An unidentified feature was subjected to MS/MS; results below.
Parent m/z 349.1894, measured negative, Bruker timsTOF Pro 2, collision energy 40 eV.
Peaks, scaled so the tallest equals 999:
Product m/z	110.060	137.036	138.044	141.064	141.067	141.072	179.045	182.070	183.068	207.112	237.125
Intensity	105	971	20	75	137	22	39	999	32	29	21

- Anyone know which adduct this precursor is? [M-H]-
- Uncharged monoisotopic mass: 350.1954
- formula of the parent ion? C17H25N4O4-
- For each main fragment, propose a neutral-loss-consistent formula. 183.068 C10H7N4-, 141.067 C6H9N2O2-, 110.060 C6H8NO-
- The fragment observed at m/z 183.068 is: C10H7N4-
- Which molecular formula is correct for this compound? C17H26N4O4
- Substructures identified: amide, lactam
- Give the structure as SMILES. CC(C)c1noc(C(NC(=O)CN2CCCC2=O)C2CCOCC2)n1
